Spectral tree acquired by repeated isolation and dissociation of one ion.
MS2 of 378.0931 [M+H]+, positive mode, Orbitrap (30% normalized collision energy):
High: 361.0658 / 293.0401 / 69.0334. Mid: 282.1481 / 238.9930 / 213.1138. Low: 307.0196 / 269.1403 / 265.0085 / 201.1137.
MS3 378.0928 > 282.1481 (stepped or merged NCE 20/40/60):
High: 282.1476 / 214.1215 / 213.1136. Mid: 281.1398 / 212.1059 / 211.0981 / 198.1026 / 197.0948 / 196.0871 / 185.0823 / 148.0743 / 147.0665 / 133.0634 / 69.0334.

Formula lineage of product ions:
C16H21BrN5O+ -(BrH3N)-> C16H18N4O+
{"formula": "C16H20BrN5O", "smiles": "NC1CCCN(c2c(Br)cnc3[nH]cc(NC(=O)C4CC4)c23)C1"}
